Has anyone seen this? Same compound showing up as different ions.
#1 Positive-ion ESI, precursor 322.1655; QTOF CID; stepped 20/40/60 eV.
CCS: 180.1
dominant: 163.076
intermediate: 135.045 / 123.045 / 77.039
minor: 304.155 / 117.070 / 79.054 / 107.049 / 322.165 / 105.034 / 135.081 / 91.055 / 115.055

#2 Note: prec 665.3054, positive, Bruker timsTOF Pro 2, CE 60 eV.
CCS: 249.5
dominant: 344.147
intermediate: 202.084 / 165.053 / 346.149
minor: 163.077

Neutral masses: 321.1582 from 322.1655 as [M+H]+; 321.1581 from 665.3054 as [2M+Na]+.
Q: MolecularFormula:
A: C17H23NO5
Q: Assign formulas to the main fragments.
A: from the [M+H]+ precursor, 304.155 C17H22NO4+; 163.076 C10H11O2+; 135.045 C8H7O2+; 123.045 C7H7O2+; 77.039 C6H5+
Q: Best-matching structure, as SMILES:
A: CC(C)(CC(=O)O)CC(=O)NCc1ccc2c(c1)OCCCO2
